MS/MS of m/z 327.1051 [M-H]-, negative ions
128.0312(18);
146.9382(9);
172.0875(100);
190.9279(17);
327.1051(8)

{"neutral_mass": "328.1136", "formula": "C17H14F2N4O", "precursor_ion": "C17H13F2N4O-", "fragments": "172.0875 C10H10N3-; 128.0312 C6H4F2N-", "class": "Pyrazoles", "smiles": "Cc1cc(NC(=O)Nc2ccc(F)c(F)c2)n(-c2ccccc2)n1", "instrument": "Orbitrap ID-X", "collision_energy": "NCE 15%"}
